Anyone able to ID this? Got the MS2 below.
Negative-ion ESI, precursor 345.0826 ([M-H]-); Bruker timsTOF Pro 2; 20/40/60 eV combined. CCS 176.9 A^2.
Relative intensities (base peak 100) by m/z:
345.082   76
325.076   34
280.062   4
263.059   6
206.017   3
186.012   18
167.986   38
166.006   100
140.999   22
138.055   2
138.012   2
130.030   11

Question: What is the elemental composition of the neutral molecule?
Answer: C15H17ClF2N2O3
Question: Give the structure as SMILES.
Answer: O=C(CC1CCCC(=O)N1)Nc1cccc(Cl)c1OCC(F)F
